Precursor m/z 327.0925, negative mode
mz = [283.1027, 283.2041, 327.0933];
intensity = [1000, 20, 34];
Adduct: [M-H]-
Candidate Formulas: C16H16N4O2S (+1.2 ppm), C8H17F5N4O2S (+1.6 ppm), C8H21ClN8S2 (-6.5 ppm), C16H21FO2S2 (+9.4 ppm), C11H14F2N8S (-9.9 ppm); 73 CHNOPSFCl formulas within 10 ppm
Formula: C16H16N4O2S
Fragments: 283.1027 C15H15N4S-
Smiles: CCC(C)n1ncc2c(C(=O)O)cc(C=Cc3cncs3)nc21
Name: 1-(butan-2-yl)-6-[2-(1,3-thiazol-5-yl)ethenyl]-1H-pyrazolo[3,4-b]pyridine-4-carboxylic acid
Instrument: Bruker timsTOF Pro 2
Collision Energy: 20 eV
Ccs: 188.5
